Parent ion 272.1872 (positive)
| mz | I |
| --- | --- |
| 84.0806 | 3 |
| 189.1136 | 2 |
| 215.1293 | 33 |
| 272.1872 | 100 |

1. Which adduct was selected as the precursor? [M+H]+
2. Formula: C15H21N5
3. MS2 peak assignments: 215.1293 C12H15N4+
4. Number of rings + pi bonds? 8
5. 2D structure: CN1CCN(c2nc(N(C)C)c3ccccc3n2)CC1
6. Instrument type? Orbitrap ID-X
7. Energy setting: NCE 20
